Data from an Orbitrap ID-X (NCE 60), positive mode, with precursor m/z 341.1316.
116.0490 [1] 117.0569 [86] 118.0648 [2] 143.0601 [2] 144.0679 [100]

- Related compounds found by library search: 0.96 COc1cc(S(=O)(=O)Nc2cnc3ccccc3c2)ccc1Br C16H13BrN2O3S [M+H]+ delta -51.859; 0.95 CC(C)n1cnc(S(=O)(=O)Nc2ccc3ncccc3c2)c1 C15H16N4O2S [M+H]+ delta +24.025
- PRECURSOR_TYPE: [M+H]+
- Monoisotopic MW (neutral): 340.1245
- What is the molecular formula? C19H20N2O2S
- Fragmentation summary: 144.0679 C9H8N2+
- Write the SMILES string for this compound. Cc1cc(C)c(C)c(S(=O)(=O)Nc2cnc3ccccc3c2)c1C
